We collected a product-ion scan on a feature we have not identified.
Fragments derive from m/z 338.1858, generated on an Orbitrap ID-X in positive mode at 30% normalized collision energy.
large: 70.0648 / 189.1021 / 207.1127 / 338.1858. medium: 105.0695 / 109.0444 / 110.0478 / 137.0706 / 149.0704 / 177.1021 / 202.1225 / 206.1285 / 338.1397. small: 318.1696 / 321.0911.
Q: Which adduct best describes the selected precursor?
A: [M+H]+
Q: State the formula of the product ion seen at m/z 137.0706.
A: C7H9N2O+
Q: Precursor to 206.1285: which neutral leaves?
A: C9H8O
Q: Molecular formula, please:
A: C20H23N3O2
Q: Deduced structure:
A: Cc1ccccc1CC(=O)N1CC(Cn2nc(C3CC3)ccc2=O)C1
